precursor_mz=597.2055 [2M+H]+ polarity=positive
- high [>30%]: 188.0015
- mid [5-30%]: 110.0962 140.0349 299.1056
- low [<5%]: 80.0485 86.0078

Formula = C13H18N2O4S
Fragments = 299.1056 C13H19N2O4S+; 188.0015 C6H6NO4S+; 110.0962 C7H12N+
Smiles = C12CCCC1CN(S(=O)(=O)c1cc(C(=O)O)n(C)c1)C2
Instrument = Bruker timsTOF Pro 2
Collision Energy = 60 eV
Ccs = 232.5
